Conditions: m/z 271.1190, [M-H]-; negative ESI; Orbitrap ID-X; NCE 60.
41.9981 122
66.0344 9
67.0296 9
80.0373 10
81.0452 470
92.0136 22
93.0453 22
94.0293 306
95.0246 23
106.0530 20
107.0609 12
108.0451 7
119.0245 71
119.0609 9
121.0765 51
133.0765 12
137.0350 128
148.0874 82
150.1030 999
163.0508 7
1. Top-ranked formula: C14H16N4O2
2. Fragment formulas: 150.1030 C8H12N3-; 94.0293 C5H4NO-; 81.0452 C4H5N2-
3. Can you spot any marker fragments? 41.9981 = cyanate
4. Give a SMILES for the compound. O=C(c1ccc[nH]c1=O)N1CCCC(c2ccn[nH]2)C1
